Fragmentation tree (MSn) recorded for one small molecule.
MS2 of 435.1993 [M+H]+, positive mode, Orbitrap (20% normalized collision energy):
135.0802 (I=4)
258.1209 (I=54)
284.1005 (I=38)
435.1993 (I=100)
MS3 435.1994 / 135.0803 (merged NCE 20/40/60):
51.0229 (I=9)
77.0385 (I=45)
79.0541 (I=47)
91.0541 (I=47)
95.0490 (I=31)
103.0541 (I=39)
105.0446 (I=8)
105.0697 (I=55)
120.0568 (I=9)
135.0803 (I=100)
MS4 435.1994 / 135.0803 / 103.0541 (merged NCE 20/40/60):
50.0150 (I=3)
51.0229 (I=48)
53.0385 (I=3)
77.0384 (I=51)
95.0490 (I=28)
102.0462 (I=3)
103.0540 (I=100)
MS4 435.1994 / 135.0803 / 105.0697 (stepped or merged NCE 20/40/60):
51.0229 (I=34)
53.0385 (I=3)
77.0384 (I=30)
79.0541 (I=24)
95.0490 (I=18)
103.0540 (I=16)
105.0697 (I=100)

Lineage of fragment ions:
C22H26F3N4O2+, minus C13H15F3N4O gives C9H11O+, minus CH4O gives C8H7+
C22H26F3N4O2+, minus C13H15F3N4O gives C9H11O+, minus CH2O gives C8H9+
Question: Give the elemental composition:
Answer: C22H25F3N4O2
Question: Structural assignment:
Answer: COc1ccc(CCNC(=O)N2CCC3CN(c4ccc(C(F)(F)F)cn4)CC32)cc1
